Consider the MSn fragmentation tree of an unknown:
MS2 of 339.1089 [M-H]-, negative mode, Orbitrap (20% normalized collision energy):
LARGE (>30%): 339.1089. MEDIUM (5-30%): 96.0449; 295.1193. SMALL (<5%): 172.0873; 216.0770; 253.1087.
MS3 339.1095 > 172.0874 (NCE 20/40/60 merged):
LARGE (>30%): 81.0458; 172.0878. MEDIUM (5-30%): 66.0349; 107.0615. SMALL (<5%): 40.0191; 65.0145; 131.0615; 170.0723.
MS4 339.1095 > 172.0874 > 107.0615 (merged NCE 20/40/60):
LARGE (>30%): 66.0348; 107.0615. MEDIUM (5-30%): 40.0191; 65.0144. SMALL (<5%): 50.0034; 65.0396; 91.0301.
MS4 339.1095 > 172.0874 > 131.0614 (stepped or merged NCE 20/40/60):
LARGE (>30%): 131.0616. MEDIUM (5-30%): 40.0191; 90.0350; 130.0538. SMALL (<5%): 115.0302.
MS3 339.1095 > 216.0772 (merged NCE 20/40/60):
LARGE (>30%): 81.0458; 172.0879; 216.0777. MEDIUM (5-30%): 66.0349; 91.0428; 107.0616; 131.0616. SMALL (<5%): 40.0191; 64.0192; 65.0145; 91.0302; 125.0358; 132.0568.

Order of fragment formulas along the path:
C17H15N4O4- -(C7H5NO4)-> C10H10N3- -(C2H3N)-> C8H7N2-
C17H15N4O4- -(C6H5NO2)-> C11H10N3O2-
Question: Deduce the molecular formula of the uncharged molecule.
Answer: C17H16N4O4
Question: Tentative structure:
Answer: Cc1noc(C)c1C(=O)Nc1cccc(-n2ncc(C(=O)O)c2C)c1
